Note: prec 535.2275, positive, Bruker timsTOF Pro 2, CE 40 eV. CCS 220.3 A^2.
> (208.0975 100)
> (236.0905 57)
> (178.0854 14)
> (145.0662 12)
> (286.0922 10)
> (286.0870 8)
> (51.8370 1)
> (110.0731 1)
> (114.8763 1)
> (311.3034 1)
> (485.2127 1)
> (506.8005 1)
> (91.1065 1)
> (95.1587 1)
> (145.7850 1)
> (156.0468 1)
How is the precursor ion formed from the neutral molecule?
[2M+H]+
What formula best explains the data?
C13H17NO5
Ring/double-bond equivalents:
6
SMILES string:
COCc1cc(NC(=O)C(C)OC)cc(C(=O)O)c1
